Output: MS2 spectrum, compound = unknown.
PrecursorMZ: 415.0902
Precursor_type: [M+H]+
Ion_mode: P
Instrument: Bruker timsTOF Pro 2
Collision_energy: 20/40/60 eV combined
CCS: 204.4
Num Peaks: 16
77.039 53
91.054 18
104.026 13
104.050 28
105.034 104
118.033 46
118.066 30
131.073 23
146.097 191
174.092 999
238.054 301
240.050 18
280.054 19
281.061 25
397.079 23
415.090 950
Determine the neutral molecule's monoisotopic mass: 414.0820. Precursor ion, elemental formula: C19H19N4O3S2+. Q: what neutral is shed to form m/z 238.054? C8H7N3S. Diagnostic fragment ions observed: 105.034 = benzoyl, 77.039 = phenyl. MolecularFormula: C19H18N4O3S2. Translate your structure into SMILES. O=C(Nc1nc(-c2ccccn2)cs1)c1ccc(S(=O)(=O)N2CCCC2)cc1.
